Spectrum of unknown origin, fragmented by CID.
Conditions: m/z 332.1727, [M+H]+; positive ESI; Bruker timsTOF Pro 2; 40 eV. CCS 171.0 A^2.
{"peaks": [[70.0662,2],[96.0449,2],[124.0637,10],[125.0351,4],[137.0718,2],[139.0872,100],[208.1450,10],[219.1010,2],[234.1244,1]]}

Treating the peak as [M+H]+ leaves a neutral of 332.1727 - 1.0073 = 331.1654 Da.
Entry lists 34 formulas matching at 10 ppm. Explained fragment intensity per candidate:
C16H21N5O3 +3.0 ppm, 100%
C11H22ClN9O +5.6 ppm, 100%
C10H22N9O2P +6.1 ppm, 100%
Result: C16H21N5O3 (+3.0 ppm, RDBE 9). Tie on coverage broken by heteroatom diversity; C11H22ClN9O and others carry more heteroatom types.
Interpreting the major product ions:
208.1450 C11H18N3O+, loss of C5H4N2O2
139.0872 C7H11N2O+, loss of C9H11N3O2
125.0351 C5H5N2O2+, loss of C11H17N3O
Possible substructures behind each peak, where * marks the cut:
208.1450 *N1CCC(Oc2cccnc2N(C)C)C1
139.0872 *Oc1cccnc1N(C)C
125.0351 *C(=O)Nc1nocc1C
The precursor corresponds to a C16H21N5O3 species with structure Cc1conc1NC(=O)N1CCC(Oc2cccnc2N(C)C)C1.
